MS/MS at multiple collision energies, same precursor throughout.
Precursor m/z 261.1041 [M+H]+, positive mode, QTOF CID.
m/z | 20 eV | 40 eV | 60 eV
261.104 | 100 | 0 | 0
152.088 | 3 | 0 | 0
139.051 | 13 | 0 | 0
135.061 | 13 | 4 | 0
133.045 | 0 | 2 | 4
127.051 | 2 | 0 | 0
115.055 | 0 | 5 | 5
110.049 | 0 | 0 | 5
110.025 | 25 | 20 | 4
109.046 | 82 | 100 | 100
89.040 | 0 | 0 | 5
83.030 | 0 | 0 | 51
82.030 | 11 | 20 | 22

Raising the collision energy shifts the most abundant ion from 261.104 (C14H14FN2O2+) to 109.046 (C7H6F+).
formula	C14H13FN2O2
smiles	Cc1cc(C(=O)N2CC(c3ccccc3F)C2)on1
name	5-[3-(2-fluorophenyl)azetidine-1-carbonyl]-3-methyl-1,2-oxazole
